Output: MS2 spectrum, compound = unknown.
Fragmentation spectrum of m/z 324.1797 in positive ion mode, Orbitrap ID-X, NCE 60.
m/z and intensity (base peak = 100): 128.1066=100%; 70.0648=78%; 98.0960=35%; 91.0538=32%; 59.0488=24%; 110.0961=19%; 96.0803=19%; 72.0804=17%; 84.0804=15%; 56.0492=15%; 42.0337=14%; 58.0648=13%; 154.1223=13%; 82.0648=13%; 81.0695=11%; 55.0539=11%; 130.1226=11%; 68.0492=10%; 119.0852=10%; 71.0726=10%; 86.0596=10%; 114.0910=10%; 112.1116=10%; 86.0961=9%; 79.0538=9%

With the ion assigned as [M+H]+, the free molecule has mass 324.1797 - 1.0073 = 323.1724.
Note: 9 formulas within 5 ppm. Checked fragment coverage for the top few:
C11H26N5O4P +0.6 ppm, 92%
C18H26FNOS +1.6 ppm, 100%
C17H25NO5 -2.6 ppm, 100%
Fragment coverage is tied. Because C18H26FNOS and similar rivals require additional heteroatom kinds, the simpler C17H25NO5 is chosen (-2.6 ppm; RDBE 6).
Fragment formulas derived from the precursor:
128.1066 C7H14NO+, loss of C10H12O4
110.0961 C7H12N+, loss of C10H14O5
98.0960 C6H12N+, loss of C11H14O5
96.0803 C6H10N+, loss of C11H16O5
91.0538 C7H7+, loss of C10H19NO5
70.0648 C4H8N+, loss of C13H18O5
59.0488 C3H7O+, loss of C14H19NO4
Substructures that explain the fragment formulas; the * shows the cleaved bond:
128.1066 *CN1CC(C)OC(C)C1
Answer: C17H25NO5, COC(=O)c1ccc(OCC(O)CN2CC(C)OC(C)C2)cc1
Note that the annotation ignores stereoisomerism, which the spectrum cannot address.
